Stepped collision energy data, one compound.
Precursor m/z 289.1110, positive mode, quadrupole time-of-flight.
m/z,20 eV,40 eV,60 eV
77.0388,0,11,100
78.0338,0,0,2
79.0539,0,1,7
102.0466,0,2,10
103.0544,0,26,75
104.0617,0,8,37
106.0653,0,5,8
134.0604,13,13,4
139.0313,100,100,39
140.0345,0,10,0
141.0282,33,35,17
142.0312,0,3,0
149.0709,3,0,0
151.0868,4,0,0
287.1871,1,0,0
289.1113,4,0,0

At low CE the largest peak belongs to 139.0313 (C8H8Cl+); by high CE, 77.0388 (C6H5+) is largest.
1. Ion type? [M+H]+
2. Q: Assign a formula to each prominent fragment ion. 139.0313 C8H8Cl+, 134.0604 C8H8NO+, 104.0617 C8H8+, 103.0544 C8H7+, 102.0466 C8H6+, 77.0388 C6H5+
3. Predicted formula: C16H17ClN2O
4. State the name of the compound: 3-({[(3-chloro-4-methylphenyl)methyl]amino}methyl)benzamide
5. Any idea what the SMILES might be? Cc1ccc(CNCc2cccc(C(N)=O)c2)cc1Cl
